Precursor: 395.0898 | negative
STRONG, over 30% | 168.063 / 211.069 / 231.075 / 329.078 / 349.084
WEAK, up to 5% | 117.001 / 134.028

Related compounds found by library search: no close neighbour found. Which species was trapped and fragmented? [M+HCOO]-. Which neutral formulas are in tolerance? C16H15FN2O6 (+0.5 ppm), C14H17F3N2O3S (+1.1 ppm), C8H18Cl2F2N8O (-9.3 ppm); 115 CHNOPSFCl formulas within 10 ppm. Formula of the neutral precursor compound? C14H17F3N2O3S. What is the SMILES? O=C(NC1CCS(=O)(=O)C1)NC(Cc1ccccc1)C(F)(F)F. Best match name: 3-(1,1-dioxo-1lambda6-thiolan-3-yl)-1-(1,1,1-trifluoro-3-phenylpropan-2-yl)urea. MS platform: Bruker timsTOF Pro 2. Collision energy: 20 eV. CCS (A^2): 179.8.
